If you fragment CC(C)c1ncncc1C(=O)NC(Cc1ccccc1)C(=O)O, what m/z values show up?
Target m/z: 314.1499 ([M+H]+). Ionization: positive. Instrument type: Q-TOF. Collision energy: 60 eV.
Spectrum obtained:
(94.0656 100)
(107.0608 56)
(121.0765 50)
(77.0393 36)
(67.0549 36)
(103.0547 28)
(149.0714 27)
(131.0609 25)
(120.0814 20)
(106.0529 19)
(104.0514 16)
(93.0577 15)
(80.0503 14)
(119.0609 14)
(122.0607 13)
(79.0545 12)
(91.0544 10)
(65.0390 9)
(81.0574 7)
(79.0424 7)
Ion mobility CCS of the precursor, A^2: 176.3
